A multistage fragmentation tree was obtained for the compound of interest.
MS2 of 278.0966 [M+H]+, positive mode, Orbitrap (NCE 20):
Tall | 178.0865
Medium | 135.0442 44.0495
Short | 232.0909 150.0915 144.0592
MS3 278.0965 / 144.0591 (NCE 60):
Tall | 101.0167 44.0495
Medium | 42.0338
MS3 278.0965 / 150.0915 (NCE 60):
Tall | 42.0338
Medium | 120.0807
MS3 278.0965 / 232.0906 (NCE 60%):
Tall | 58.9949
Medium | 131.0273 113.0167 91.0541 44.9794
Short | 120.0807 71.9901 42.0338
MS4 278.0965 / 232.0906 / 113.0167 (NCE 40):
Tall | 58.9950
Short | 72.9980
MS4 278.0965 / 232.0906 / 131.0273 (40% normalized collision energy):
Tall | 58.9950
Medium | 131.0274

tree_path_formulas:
C13H16N3O2S+, minus C8H6O2 gives C5H10N3S+
C13H16N3O2S+, minus C4H4N2OS gives C9H12NO+
C13H16N3O2S+, minus CH2O2 gives C12H14N3S+, minus C8H9N gives C4H5N2S+
Question: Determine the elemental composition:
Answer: C13H15N3O2S
Question: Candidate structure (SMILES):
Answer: c1(CN(C)C(C(=O)O)c2ccccc2)nnc(C)s1
Question: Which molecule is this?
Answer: 2-{methyl[(5-methyl-1,3,4-thiadiazol-2-yl)methyl]amino}-2-phenylacetic acid
